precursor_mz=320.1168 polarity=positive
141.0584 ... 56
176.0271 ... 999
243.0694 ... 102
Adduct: [M+H]+
Formula: C16H18ClN3O2
Rdbe: 9
Smiles: COC1CC(C(N)=O)N(Cc2cc(Cl)cc3cccnc23)C1
Instrument: Bruker timsTOF Pro 2
Collision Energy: 40 eV
Ccs: 167.1
